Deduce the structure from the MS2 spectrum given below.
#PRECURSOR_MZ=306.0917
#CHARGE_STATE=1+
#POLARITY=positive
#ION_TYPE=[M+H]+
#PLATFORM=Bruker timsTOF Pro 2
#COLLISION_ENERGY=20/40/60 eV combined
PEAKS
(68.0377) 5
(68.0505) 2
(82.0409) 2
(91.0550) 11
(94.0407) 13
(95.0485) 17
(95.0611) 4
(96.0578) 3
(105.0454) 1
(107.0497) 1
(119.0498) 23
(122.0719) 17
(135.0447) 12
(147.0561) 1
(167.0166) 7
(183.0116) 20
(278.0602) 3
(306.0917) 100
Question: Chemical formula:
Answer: C14H15N3O3S
Question: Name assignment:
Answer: N-(1-cyclopropyl-1H-pyrazol-4-yl)-2,3-dihydro-1-benzofuran-5-sulfonamide
Question: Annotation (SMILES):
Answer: O=S(=O)(Nc1cnn(C2CC2)c1)c1ccc2c(c1)CCO2
